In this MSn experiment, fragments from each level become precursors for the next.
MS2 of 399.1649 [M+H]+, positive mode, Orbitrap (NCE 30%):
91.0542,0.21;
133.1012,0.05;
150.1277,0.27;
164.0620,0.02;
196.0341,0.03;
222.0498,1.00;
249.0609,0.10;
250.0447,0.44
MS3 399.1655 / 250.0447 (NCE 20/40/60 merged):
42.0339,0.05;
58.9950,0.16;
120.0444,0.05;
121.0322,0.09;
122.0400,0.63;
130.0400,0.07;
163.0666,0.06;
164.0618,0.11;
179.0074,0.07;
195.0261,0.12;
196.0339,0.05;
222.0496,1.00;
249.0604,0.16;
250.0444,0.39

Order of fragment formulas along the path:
C21H24FN4OS+, minus C10H15N gives C11H9FN3OS+
Formula	C21H23FN4OS
Smiles	CC(CCc1ccccc1)NC(=O)C(C)Sc1n[nH]c(-c2ccccc2F)n1
